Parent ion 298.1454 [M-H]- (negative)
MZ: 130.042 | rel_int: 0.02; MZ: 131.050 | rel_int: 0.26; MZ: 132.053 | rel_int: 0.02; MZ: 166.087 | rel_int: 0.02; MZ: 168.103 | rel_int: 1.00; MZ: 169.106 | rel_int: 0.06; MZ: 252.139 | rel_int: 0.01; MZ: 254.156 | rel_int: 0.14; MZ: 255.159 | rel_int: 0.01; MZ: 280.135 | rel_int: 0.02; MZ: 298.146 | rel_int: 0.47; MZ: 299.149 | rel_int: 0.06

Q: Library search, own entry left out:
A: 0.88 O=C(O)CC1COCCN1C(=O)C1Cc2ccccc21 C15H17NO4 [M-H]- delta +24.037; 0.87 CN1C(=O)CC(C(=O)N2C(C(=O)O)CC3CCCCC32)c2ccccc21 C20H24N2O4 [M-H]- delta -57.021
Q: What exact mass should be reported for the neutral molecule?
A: 299.1521
Q: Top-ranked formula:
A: C18H21NO3
Q: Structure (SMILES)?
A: O=C(O)C1CC2CCCCC2N1C(=O)C1Cc2ccccc21
Q: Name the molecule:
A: 1-{bicyclo[4.2.0]octa-1,3,5-triene-7-carbonyl}-octahydro-1H-indole-2-carboxylic acid
Q: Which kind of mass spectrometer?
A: Bruker timsTOF Pro 2
Q: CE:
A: 20/40/60 eV combined
Q: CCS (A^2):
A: 176.4
